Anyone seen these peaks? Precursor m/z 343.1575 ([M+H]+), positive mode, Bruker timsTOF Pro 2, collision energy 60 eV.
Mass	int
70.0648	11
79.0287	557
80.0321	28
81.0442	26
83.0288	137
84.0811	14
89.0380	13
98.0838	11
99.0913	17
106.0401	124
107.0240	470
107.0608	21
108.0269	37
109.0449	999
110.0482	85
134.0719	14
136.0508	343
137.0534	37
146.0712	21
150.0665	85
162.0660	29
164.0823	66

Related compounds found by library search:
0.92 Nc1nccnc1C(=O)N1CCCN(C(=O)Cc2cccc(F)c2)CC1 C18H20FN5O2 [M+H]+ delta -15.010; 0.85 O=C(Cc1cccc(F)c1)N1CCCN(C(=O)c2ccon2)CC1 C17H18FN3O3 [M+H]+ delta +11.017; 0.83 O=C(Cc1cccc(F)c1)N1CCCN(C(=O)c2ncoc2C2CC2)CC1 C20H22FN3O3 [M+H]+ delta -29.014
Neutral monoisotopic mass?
342.1492
What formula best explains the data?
C18H19FN4O2
Diagnostic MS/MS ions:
109.0449 = fluorobenzyl
Which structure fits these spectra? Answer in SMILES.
O=C(Cc1cccc(F)c1)N1CCCN(C(=O)c2cnccn2)CC1
